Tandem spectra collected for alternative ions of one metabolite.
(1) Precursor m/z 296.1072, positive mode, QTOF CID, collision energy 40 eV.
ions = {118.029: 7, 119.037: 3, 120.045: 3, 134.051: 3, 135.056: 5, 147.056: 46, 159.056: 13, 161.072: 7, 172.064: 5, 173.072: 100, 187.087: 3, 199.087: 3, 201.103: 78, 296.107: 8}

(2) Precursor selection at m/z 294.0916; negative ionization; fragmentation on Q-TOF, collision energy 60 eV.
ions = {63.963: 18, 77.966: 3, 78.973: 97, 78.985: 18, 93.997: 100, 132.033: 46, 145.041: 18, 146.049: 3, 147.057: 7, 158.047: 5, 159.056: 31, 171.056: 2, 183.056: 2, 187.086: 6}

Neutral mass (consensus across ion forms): 295.0999 from 296.1072 as [M+H]+; 295.0989 from 294.0916 as [M-H]-
Q: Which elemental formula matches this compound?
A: C13H17N3O3S
Q: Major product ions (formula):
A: from the [M+H]+ precursor, 201.103 C12H13N2O+; 173.072 C10H9N2O+; 161.072 C9H9N2O+; 159.056 C9H7N2O+; 147.056 C8H7N2O+
Q: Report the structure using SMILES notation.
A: CS(=O)(=O)NC1CCCN(c2nccc3occc23)C1
Q: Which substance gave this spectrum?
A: N-(1-{furo[3,2-c]pyridin-4-yl}piperidin-3-yl)methanesulfonamide
